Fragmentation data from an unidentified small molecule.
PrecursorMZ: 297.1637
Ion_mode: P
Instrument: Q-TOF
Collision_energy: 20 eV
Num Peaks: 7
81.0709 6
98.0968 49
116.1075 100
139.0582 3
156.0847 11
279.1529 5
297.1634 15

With [M+H]+ as the ion type, we get M = 297.1637 - 1.0073 = 296.1564.
Candidates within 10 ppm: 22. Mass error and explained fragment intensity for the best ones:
C12H25FN2O3S -1.9 ppm, 92%
C15H24N2O2S +1.9 ppm, 96%
C8H21FN8OS +7.1 ppm, 96%
Parsimony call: C15H24N2O2S (+1.9 ppm, RDBE 5) beats C8H21FN8OS, which covers the fragments equally but needs more heteroatom kinds.
Working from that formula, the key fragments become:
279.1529 C15H23N2OS+, loss of water (H2O)
156.0847 C8H14NS+, loss of C7H11NO2
139.0582 C8H11S+, loss of C7H14N2O2
116.1075 C6H14NO+, loss of C9H11NOS
98.0968 C6H12N+, loss of C9H13NO2S
81.0709 C6H9+, loss of C9H16N2O2S
Our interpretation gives 1-(2-hydroxycyclohexyl)-3-[2-methyl-3-(thiophen-2-yl)propyl]urea (C15H24N2O2S): CC(CNC(=O)NC1CCCCC1O)Cc1cccs1
